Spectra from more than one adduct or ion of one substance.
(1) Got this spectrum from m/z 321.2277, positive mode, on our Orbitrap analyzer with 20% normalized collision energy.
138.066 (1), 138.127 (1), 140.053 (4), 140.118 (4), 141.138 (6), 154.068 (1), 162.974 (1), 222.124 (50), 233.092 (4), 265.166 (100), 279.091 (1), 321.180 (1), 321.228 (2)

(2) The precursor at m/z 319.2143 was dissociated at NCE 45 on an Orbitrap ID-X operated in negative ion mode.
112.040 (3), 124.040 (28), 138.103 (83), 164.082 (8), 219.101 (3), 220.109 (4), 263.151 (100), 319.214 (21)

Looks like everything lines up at 320.2204 from 321.2277 as [M+H]+; 320.2216 from 319.2143 as [M-H]- neutral.
Q: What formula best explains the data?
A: C17H28N4O2
Q: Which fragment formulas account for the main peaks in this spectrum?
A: from the [M+H]+ precursor, 265.166 C13H21N4O2+, 222.124 C11H16N3O2+, 140.118 C7H14N3+
Q: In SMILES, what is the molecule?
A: CN1CC(C(=O)Nc2cc(C(C)(C)C)nn2C(C)(C)C)CC1=O
